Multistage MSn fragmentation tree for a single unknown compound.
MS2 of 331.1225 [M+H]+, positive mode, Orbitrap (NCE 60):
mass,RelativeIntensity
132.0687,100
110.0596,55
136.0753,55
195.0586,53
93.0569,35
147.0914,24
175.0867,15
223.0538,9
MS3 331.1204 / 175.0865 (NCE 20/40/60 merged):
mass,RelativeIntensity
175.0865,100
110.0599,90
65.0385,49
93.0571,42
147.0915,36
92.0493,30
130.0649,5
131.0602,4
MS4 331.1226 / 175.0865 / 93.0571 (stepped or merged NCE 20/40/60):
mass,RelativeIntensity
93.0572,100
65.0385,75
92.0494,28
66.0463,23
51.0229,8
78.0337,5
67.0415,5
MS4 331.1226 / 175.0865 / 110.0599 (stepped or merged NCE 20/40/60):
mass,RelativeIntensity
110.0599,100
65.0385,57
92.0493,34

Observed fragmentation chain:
C16H19N4O2S+, minus C6H8N2OS gives C10H11N2O+, minus C4H4NO gives C6H7N+
{"formula": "C16H18N4O2S", "smiles": "Cc1nc2n(c(=O)c1C)C(CC(=O)NCc1ccccn1)CS2"}
